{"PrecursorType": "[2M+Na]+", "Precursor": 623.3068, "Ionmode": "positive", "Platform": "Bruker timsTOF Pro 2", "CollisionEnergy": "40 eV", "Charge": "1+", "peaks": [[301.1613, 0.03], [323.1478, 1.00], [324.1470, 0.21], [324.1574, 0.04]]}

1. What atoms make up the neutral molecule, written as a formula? C16H20N4O2
2. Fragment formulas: 323.1478 C16H20N4NaO2+
